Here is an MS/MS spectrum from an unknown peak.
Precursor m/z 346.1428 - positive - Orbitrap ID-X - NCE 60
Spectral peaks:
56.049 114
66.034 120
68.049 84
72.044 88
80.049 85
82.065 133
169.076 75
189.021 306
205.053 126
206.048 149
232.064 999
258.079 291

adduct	[M+H]+
neutral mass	345.1356
precursor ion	C17H21ClN5O+
fragments	258.079 C14H13ClN3+, 232.064 C12H11ClN3+, 206.048 C10H9ClN3+, 189.021 C10H6ClN2+, 82.065 C5H8N+, 72.044 C3H6NO+, 66.034 C4H4N+, 56.049 C3H6N+
formula	C17H20ClN5O
rdbe	10
groups	amide, tertiary amine, aniline nitrogen, benzene ring, piperazine, aryl chloride
smiles	CNC(=O)CN1CCN(c2ccc(-c3ccccc3Cl)nn2)CC1
